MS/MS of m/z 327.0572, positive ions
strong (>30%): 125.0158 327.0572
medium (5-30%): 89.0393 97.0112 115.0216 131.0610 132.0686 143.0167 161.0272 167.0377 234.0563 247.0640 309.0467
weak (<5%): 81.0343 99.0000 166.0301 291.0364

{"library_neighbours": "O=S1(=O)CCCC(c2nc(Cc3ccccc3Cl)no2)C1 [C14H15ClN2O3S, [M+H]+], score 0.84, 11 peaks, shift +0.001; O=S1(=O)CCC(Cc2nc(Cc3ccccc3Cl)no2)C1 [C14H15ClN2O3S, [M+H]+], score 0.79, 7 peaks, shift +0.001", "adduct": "[M+H]+", "formula": "C14H15ClN2O3S", "fragments": "167.0377 C8H8ClN2+; 132.0686 C8H8N2+; 125.0158 C7H6Cl+", "name": "2-({3-[(2-chlorophenyl)methyl]-1,2,4-oxadiazol-5-yl}methyl)-1lambda6-thiolane-1,1-dione", "smiles": "O=S1(=O)CCCC1Cc1nc(Cc2ccccc2Cl)no1", "instrument": "Bruker timsTOF Pro 2", "collision_energy": "stepped 20/40/60 eV", "ccs": "166.3"}
